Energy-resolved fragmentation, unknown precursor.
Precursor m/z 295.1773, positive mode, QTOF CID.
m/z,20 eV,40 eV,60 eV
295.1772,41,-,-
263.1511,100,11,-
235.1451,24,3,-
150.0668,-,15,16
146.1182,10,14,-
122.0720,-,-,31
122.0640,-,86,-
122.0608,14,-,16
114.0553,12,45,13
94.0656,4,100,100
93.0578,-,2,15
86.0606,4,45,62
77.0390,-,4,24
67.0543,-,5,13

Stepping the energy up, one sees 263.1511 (C13H19N4O2+) lose its lead to 94.0656 (C6H8N+).
1. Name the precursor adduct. [M+H]+
2. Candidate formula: C14H22N4O3
3. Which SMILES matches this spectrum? COCCC1COCCN1C(=O)C1CCCc2[nH]nnc21
